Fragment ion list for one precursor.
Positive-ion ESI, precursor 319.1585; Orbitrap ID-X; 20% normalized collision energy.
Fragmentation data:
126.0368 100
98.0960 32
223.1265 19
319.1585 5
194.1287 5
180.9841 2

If [M+H]+ is correct, the neutral compound is 319.1585 - 1.0073 = 318.1512 Da.
Neutral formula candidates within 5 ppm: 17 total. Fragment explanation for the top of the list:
C16H22N4OS -0.7 ppm, 99%
C8H24ClFN8S -1.6 ppm, 36%
C9H19FN10S +4.2 ppm, 96%
C13H23FN4O2S -4.2 ppm, 99%
Tied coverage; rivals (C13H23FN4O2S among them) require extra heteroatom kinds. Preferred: C16H22N4OS, -0.7 ppm, RDBE 8.
Main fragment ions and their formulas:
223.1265 C12H19N2S+, loss of C4H4N2O
194.1287 C10H16N3O+, loss of C6H7NS
126.0368 C6H8NS+, loss of C10H15N3O
98.0960 C6H12N+, loss of C10H11N3OS
Fragment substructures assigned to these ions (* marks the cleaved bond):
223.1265 *CC1CCN(Cc2sc(C)nc2C)CC1
194.1287 *N1CCC(COc2cnccn2)CC1
126.0368 *Cc1sc(C)nc1C
Record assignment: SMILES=Cc1nc(C)c(CN2CCC(COc3cnccn3)CC2)s1; formula=C16H22N4OS
